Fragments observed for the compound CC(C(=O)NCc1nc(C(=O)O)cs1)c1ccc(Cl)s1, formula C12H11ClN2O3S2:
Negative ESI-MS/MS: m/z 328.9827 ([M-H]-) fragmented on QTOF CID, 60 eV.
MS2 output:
short [0-5%]: 71.9971 108.0033 [C6H4S-] 134.0060 [C7H4NS-] 147.0156 [C8H5NS-] 148.0227 [C8H6NS-] 163.9638 215.0294 | medium [5-30%]: 70.9828 97.9947 | tall [30-100%]: 113.0181 [C4H5N2S-]
